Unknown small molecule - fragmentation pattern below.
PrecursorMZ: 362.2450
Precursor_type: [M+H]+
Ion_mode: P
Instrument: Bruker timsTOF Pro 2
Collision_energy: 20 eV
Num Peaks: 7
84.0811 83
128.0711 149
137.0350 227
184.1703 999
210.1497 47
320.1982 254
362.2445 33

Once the [M+H]+ adduct is accounted for, M = 362.2450 - 1.0073 = 361.2377 Da.
Formula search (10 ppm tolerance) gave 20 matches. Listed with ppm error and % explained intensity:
C17H32FN3O4 +0.1 ppm, 73%
C18H36NO4P -1.3 ppm, 73%
C13H31N9OS +1.4 ppm, 76%
C20H31N3O3 +3.3 ppm, 100%
C17H35N3O3S -6.1 ppm, 73%
best_formula=C20H31N3O3 ppm_error=+3.3 rdbe=7
Explained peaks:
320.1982 C17H26N3O3+, loss of propene (C3H6)
210.1497 C12H20NO2+, loss of C8H12N2O
184.1703 C11H22NO+, loss of C9H10N2O2
137.0350 C6H5N2O2+, loss of C14H27NO
128.0711 C6H10NO2+, loss of C14H22N2O
84.0811 C5H10N+, loss of C15H22N2O3; tetrahydropyridinium (piperidine type)
Interpreted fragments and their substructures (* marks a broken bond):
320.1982 *Oc1ncccc1NC(=O)N1CCC(OCC2CCCC2)CC1
210.1497 *C(=O)N1CCC(OCC2CCCC2)CC1
184.1703 *N1CCC(OCC2CCCC2)CC1
137.0350 *Oc1ncccc1NC(*)=O
Spectrum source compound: CC(C)Oc1ncccc1NC(=O)N1CCC(OCC2CCCC2)CC1, C20H31N3O3.
